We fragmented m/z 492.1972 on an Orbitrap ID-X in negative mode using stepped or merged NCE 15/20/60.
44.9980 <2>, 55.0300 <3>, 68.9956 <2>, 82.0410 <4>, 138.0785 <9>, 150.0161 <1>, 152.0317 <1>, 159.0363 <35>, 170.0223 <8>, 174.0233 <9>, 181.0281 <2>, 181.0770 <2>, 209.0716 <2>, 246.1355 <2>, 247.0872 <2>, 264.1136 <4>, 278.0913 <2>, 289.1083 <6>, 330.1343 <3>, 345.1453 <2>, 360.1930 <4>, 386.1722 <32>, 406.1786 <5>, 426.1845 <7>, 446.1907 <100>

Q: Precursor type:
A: [M+HCOO]-
Q: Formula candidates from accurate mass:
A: C16H38N3O5PS2 (-0.1 ppm), C21H24F3N7O (-1.0 ppm), C26H26F5N (+1.0 ppm), C18H33F4N3OS2 (-2.5 ppm); 74 CHNOPSFCl formulas within 5 ppm
Q: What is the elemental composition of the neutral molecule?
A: C21H24F3N7O
Q: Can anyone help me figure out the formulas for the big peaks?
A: 446.1907 C21H23F3N7O-, 386.1722 C21H20N7O-, 170.0223 C8H3F3N-, 159.0363 C9H4FN2-, 138.0785 C5H8N5-
Q: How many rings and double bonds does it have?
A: 12
Q: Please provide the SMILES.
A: CNc1nc(C)nc(NC2CCCC(C(=O)NCc3ccc(C#N)cc3C(F)(F)F)C2)n1
